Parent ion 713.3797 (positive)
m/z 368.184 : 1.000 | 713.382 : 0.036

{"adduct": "[2M+Na]+", "neutral_mass": "345.1940", "formula": "C20H27NO4", "fragments": "368.184 C20H27NNaO4+", "instrument": "Bruker timsTOF Pro 2", "collision_energy": "20 eV", "ccs": "271.6"}
